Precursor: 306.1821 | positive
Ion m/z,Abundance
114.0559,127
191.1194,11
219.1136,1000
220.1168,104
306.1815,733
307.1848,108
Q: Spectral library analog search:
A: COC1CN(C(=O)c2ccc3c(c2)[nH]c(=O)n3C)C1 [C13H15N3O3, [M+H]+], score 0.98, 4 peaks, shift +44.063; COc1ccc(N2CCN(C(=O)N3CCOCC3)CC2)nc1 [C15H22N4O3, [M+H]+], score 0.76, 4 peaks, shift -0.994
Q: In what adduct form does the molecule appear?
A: [M+H]+
Q: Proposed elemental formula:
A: C16H23N3O3
Q: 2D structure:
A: COc1cccc(N2CCN(C(=O)N3CCOCC3)CC2)c1
Q: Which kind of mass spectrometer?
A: Bruker timsTOF Pro 2
Q: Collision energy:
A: 20 eV
Q: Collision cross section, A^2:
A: 172.8
